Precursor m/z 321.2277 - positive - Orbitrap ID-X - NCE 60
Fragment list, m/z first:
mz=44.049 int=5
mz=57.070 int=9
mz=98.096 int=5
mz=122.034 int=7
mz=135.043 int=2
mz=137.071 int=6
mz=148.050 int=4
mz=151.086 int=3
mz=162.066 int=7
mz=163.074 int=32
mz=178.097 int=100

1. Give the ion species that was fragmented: [M+H]+
2. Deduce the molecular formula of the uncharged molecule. C17H28N4O2
3. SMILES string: CCOCC1CCCN(C(=O)Nc2cnc(C(C)(C)C)nc2)C1
